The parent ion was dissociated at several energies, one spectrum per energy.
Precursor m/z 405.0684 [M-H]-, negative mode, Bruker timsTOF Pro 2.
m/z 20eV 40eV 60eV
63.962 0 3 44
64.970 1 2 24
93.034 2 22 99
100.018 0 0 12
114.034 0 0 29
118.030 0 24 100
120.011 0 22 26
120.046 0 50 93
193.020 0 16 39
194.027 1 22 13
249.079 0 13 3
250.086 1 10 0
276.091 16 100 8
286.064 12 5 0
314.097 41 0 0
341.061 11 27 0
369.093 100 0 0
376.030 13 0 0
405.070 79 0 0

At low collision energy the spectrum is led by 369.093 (C19H17N2O4S-); at high energy, 118.030 (C7H4NO-) takes over.
FRAGMENTS: 376.030 C17H13ClN2O4S-, 369.093 C19H17N2O4S-, 341.061 C17H13N2O4S-, 286.064 C16H13ClNO2-, 250.086 C16H12NO2-, 194.027 C9H8NO2S-, 120.046 C7H6NO-, 120.011 C3H6NO2S-
FORMULA: C19H19ClN2O4S
SMILES: O=C(NC1CCOc2ccccc21)c1ccc(Cl)c(S(=O)(=O)NC2CC2)c1
NAME: 4-chloro-3-(cyclopropylsulfamoyl)-N-(3,4-dihydro-2H-1-benzopyran-4-yl)benzamide
